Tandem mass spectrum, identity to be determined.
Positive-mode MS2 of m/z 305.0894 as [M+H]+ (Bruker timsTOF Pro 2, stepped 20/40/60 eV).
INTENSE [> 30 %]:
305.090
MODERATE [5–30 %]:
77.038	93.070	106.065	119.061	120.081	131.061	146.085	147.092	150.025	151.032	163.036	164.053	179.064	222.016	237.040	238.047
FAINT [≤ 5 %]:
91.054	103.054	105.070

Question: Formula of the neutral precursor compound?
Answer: C14H16N4S2
Question: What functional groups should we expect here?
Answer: aniline nitrogen; nitrile; thioether; benzene ring
Question: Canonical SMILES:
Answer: CCc1ccc(Nc2nnc(SCCCC#N)s2)cc1
